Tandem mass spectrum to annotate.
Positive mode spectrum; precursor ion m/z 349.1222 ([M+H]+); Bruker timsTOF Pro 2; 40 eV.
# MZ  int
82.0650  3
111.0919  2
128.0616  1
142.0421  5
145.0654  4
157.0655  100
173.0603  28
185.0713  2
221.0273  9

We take [M+H]+, so the intact neutral weighs 349.1222 - 1.0073 = 348.1149 Da.
Accurate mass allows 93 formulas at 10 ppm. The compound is C17H20N2O4S (+1.6 ppm, 9 rings plus double bonds).
Observed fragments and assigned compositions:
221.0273 C11H9O3S+, loss of C6H12N2O
157.0655 C11H9O+, loss of C6H12N2O3S
145.0654 C10H9O+, loss of C7H12N2O3S
142.0421 C10H6O+, loss of C7H15N2O3S
Assign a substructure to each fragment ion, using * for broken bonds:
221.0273 *S(=O)(=O)c1ccc2cc(OC)ccc2c1
157.0655 *c1ccc2cc(OC)ccc2c1
145.0654 *Oc1ccc2cc(*)ccc2c1
142.0421 *Oc1ccc2cc(*)ccc2c1
The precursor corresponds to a C17H20N2O4S species with structure COc1ccc2cc(S(=O)(=O)N3CCC(C(N)=O)CC3)ccc2c1.
